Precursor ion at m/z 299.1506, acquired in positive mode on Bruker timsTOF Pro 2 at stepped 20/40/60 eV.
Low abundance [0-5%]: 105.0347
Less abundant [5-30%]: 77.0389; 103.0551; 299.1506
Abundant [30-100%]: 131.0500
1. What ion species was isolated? [M+H]+
2. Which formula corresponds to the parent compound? C16H18N4O2
3. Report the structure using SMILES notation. Cn1cnnc1C1CN(Cc2cc3ccccc3o2)CCO1
4. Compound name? 4-[(1-benzofuran-2-yl)methyl]-2-(4-methyl-4H-1,2,4-triazol-3-yl)morpholine
